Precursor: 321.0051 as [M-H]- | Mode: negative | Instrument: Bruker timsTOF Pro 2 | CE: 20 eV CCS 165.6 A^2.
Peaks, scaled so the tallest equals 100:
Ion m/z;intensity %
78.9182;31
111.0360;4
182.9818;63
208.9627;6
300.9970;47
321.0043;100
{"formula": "C14H12BrFN2O", "smiles": "Cc1cc(Br)ccc1CC(=O)Nc1ccncc1F"}
